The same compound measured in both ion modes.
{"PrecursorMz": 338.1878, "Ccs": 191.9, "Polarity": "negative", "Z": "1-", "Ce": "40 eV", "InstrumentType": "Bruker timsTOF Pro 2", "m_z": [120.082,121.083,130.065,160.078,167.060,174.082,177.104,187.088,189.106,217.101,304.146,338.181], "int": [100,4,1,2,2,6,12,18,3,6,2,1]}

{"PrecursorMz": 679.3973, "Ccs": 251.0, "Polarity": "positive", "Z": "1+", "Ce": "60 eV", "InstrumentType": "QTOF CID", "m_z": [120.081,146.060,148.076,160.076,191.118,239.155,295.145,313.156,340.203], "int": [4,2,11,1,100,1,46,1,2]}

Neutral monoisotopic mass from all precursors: 339.1951 from 338.1878 as [M-H]-, 339.1950 from 679.3973 as [2M+H]+.
{"formula": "C20H25N3O2", "fragments": "from the [M-H]- precursor, 187.088 C11H11N2O-, 177.104 C10H13N2O-, 174.082 C10H10N2O-, 120.082 C8H10N-", "smiles": "CCc1ccccc1NC(=O)CNc1cc(C(=O)N(C)C)ccc1C"}
